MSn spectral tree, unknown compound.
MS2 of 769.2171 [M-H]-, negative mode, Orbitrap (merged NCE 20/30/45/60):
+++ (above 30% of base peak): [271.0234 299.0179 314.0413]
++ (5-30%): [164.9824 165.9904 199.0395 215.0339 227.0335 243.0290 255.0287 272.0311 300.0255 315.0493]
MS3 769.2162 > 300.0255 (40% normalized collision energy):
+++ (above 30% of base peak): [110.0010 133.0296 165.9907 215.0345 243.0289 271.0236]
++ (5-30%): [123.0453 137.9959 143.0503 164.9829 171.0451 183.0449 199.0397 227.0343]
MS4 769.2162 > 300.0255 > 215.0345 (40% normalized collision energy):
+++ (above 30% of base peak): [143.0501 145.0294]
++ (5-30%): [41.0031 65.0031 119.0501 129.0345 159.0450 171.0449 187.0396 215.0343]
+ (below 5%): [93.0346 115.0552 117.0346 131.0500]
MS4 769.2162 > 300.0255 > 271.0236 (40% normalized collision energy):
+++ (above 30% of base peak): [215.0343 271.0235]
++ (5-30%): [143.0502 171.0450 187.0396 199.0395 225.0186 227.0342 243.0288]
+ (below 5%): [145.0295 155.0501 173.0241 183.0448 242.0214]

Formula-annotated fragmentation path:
C34H41O20- -(C19H33O13)-> C15H8O7- -(CHO)-> C14H7O6-
FORMULA: C34H42O20
SMILES: COc1c(O)cc2oc(-c3ccc(O)cc3)c(OC3OC(COC4OC(C)C(O)C(O)C4O)C(O)C(O)C3OC3OC(C)C(O)C(O)C3O)c(=O)c2c1O
